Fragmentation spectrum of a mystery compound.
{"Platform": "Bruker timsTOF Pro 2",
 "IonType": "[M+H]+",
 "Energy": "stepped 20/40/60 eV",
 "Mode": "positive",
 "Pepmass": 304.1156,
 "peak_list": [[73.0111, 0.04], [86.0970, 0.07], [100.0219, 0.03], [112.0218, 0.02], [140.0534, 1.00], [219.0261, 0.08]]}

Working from [M+H]+: M = 304.1156 - 1.0073 = 303.1083 Da.
Q: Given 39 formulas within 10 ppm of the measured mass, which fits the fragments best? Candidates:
C20H17NS +0.5 ppm, 100%
C12H18F5NS +1.0 ppm, 100%
C10H15F2N7S +1.8 ppm, 100%
C12H21N3O2S2 +2.7 ppm, 100%
C14H22ClNO2S +7.7 ppm, 100%
Fragment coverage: C12H21N3O2S2 equals C20H17NS. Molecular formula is C12H21N3O2S2 (+2.7 ppm, RDBE 4).
Diagnostic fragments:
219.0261 C7H11N2O2S2+, loss of C5H11N
140.0534 C7H10NS+, loss of C5H12N2O2S
86.0970 C5H12N+, loss of C7H10N2O2S2
Substructures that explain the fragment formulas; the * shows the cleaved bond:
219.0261 *S(=O)(=O)NC(C)(C)c1nc(C)cs1
140.0534 *C(C)(C)c1nc(C)cs1
86.0970 *N1CCCC1C
In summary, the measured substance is Cc1csc(C(C)(C)NS(=O)(=O)N2CCCC2C)n1, of composition C12H21N3O2S2.
Stereochemical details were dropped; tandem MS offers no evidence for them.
